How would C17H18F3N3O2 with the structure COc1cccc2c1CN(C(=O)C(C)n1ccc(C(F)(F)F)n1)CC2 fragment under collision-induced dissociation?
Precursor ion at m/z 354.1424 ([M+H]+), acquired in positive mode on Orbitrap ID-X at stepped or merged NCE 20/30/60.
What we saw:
30-100%: 143.0415 [C6H5F2N2+] 162.0912 [C10H12NO+] 163.0476 [C6H6F3N2+] 190.1225 [C12H16NO+] 354.1418 [C17H19F3N3O2+]
5-30%: 91.0541 [C7H7+] 135.0803 [C9H11O+] 147.0677 [C9H9NO+] 147.0803 [C10H11O+] 160.0756 [C10H10NO+] 164.1069 [C10H14NO+] 200.1068 [C13H14NO+]
